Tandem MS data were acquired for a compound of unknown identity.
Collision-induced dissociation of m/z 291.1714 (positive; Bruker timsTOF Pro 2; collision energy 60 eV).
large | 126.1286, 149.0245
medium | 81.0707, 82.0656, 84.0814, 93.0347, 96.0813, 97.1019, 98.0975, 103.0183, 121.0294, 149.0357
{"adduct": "[M+H]+", "formula": "C16H22N2O3", "smiles": "CC1(C)CNCCC(NC(=O)c2ccc(C(=O)O)cc2)C1"}
